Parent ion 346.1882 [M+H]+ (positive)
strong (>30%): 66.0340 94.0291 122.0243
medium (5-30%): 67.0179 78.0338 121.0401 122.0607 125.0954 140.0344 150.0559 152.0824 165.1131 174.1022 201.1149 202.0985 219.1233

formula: C17H23N5O3
precursor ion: C17H24N5O3+
groups: amide, pyridine, morpholine
name: 4-(2-ethoxypyridine-4-carbonyl)-2-[3-(propan-2-yl)-1H-1,2,4-triazol-5-yl]morpholine
smiles: CCOc1cc(C(=O)N2CCOC(c3nc(C(C)C)n[nH]3)C2)ccn1
instrument: Bruker timsTOF Pro 2
collision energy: 60 eV
ccs: 186.4
